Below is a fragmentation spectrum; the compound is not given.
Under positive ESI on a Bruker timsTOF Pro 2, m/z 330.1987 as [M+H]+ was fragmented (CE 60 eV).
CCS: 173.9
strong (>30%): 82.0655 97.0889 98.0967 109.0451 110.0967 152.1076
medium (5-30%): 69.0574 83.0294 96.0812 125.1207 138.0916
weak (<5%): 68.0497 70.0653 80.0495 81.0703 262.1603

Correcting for [M+H]+, the parent compound comes out at 330.1987 - 1.0073 = 329.1914 Da.
Of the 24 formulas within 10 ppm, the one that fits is C19H24FN3O (+3.3 ppm, RDBE 9).
Observed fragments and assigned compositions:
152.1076 C9H14NO+, loss of C10H11FN2
110.0967 C7H12N+, loss of C12H13FN2O
109.0451 C7H6F+, loss of C12H19N3O; fluorobenzyl
98.0967 C6H12N+, loss of C13H13FN2O
97.0889 C6H11N+, loss of C13H14FN2O
96.0812 C6H10N+, loss of C13H15FN2O
82.0655 C5H8N+, loss of C14H17FN2O
Here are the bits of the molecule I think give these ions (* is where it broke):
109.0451 *Cc1cccc(F)c1
98.0967 *CC1CCCCN1*
97.0889 *CC1CCCCN1*
96.0812 *CC1CCCCN1*
The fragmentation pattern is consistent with CC(Cc1cccc(F)c1)C(=O)N1CCCCC1Cn1cccn1, formula C19H24FN3O.
